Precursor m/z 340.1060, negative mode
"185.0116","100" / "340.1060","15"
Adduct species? [M-H]-
Assigned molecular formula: C15H20ClN3O4
Which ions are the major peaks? 185.0116 C7H6ClN2O2-
Putative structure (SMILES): COC(=O)c1ncc(NC(=O)NCC2CCCC(C)O2)cc1Cl
Instrument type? Orbitrap ID-X
Energy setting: 20% (normalized)
